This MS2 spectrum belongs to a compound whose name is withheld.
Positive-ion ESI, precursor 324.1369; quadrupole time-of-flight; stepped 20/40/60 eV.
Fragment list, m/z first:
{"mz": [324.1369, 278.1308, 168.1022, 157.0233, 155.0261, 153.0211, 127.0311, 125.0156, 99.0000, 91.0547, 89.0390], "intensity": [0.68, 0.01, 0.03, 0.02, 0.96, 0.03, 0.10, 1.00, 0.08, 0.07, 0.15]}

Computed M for [M+H]+: 324.1369 - 1.0073 = 323.1296
Taking C17H22ClNO3 from the 40 candidates at 10 ppm (+2.5 ppm error, RDBE 7).
So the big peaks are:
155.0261 C8H8ClO+, loss of C9H15NO2
127.0311 C7H8Cl+, loss of C10H15NO3
125.0156 C7H6Cl+, loss of C10H17NO3; chlorobenzyl
99.0000 C5H4Cl+, loss of C12H19NO3
91.0547 C7H7+, loss of C10H16ClNO3; benzyl/tropylium
89.0390 C7H5+, loss of C10H18ClNO3
So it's COc1ccc(Cl)cc1CN1C(C(=O)O)CC2CCCCC21, which fits C17H22ClNO3.
